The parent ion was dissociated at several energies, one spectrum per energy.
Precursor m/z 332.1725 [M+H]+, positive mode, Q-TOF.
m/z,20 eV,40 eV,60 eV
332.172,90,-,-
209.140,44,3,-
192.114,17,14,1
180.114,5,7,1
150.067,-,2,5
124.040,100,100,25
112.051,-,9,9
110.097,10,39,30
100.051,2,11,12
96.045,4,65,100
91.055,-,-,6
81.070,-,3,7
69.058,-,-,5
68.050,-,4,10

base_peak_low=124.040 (C6H6NO2+); base_peak_high=96.045 (C5H6NO+)
- Propose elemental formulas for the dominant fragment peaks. 209.140 C10H17N4O+, 192.114 C10H14N3O+, 124.040 C6H6NO2+, 110.097 C7H12N+, 100.051 C3H6N3O+, 96.045 C5H6NO+
- Formula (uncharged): C16H21N5O3
- Can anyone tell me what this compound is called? 3-{3-cyclopropyl-1-[3-(1,2-oxazol-3-yl)propanoyl]pyrrolidin-2-yl}-4-methyl-4,5-dihydro-1H-1,2,4-triazol-5-one
- 2D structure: Cn1c(C2C(C3CC3)CCN2C(=O)CCc2ccon2)n[nH]c1=O
